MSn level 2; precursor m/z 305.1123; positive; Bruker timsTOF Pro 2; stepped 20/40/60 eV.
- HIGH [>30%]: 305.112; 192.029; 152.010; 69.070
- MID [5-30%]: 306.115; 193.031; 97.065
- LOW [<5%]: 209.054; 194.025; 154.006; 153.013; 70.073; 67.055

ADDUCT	[M+H]+
FORMULA	C16H17FN2OS
SMILES	CC1(C(=O)NCc2nc(-c3ccccc3F)cs2)CCC1
